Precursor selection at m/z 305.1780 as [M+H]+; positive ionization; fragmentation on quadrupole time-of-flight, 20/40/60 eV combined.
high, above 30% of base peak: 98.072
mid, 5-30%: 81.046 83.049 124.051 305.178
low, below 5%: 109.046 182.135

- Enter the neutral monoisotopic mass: 304.1699
- MolecularFormula: C16H21FN4O
- functional_groups: urea, benzene ring, pyrazole, aryl fluoride
- Give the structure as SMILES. C(c1ccc(F)cc1)C(NC(=O)Nc1ccnn1C)C(C)C
- Which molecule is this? 1-[1-(4-fluorophenyl)-3-methylbutan-2-yl]-3-(1-methyl-1H-pyrazol-5-yl)urea
